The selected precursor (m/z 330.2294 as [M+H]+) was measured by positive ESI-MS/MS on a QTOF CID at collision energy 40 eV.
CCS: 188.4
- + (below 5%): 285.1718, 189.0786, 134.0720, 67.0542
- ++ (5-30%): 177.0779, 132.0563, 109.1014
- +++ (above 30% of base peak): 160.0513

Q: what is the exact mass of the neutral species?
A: 329.2216
Q: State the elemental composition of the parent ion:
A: C18H28N5O+
Q: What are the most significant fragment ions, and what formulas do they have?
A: 285.1718 C16H21N4O+, 177.0779 C8H9N4O+, 160.0513 C8H6N3O+, 134.0720 C7H8N3+, 132.0563 C7H6N3+, 109.1014 C8H13+, 67.0542 C5H7+
Q: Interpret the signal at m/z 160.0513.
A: C8H6N3O+
Q: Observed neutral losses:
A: C2H7N (dimethylamine or ethylamine) to 285.1718
Q: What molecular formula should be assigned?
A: C18H27N5O
Q: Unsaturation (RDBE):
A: 8
Q: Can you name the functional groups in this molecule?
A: amide, tertiary amine, pyridine, imidazole
Q: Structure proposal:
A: C(CNC(=O)c1cnc2c(c1)ncn2C)(C1CCCCC1)N(C)C
Q: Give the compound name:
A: N-[2-cyclohexyl-2-(dimethylamino)ethyl]-3-methyl-3H-imidazo[4,5-b]pyridine-6-carboxamide
